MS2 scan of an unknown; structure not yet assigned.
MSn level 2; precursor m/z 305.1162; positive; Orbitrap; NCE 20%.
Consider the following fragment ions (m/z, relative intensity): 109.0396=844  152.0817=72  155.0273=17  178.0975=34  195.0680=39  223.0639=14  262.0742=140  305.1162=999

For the [M+H]+ case the neutral comes to 305.1162 - 1.0073 = 304.1089 Da.
Q: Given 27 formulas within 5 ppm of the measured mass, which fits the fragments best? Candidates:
C14H17N4O2P 0.0 ppm, 99%
C15H17ClN4O -0.5 ppm, 99%
C7H19Cl2FN8 -1.5 ppm, 97%
C10H14F2N6O3 -2.0 ppm, 99%
C11H18FN4O3P -3.7 ppm, 100%
Fragments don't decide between C15H17ClN4O and C11H18FN4O3P here. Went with C15H17ClN4O (-0.5 ppm, RDBE 9).
Given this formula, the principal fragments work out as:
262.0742 C13H13ClN3O+, loss of C2H5N
195.0680 C10H12ClN2+, loss of C5H6N2O
178.0975 C9H12N3O+, loss of C6H6ClN
152.0817 C7H10N3O+, loss of C8H8ClN
109.0396 C5H5N2O+, loss of C10H13ClN2
Conclusion: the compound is Cn1nccc1C(=O)N1CCN(c2ccc(Cl)cc2)CC1, formula C15H17ClN4O.
